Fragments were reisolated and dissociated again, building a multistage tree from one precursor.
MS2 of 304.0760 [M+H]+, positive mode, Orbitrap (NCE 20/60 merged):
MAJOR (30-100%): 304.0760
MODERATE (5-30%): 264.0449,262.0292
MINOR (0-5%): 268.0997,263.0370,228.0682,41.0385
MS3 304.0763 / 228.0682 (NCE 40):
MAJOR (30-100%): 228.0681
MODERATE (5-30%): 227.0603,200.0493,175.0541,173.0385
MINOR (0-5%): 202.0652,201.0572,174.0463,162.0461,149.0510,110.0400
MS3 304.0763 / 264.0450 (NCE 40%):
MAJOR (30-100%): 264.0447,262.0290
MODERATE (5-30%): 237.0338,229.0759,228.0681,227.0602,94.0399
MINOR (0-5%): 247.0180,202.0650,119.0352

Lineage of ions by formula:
C14H12ClFN5+, minus C3H5Cl gives C11H7FN5+
C14H12ClFN5+, minus C3H4 gives C11H8ClFN5+
Identify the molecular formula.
C14H11ClFN5
Translate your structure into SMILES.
Fc1ccc(Nc2ncnc3c2ncn3C2CC2)cc1Cl
Known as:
N-(3-chloro-4-fluorophenyl)-9-cyclopropyl-9H-purin-6-amine
